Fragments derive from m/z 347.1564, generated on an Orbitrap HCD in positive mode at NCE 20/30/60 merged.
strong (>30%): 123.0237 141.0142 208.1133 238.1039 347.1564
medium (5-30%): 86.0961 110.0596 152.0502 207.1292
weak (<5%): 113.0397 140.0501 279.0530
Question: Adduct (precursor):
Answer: [M+H]+
Question: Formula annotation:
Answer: C19H20F2N2O2
Question: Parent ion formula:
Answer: C19H21F2N2O2+
Question: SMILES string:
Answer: CC(C)(CNC(=O)c1ccccc1F)CNC(=O)c1ccccc1F
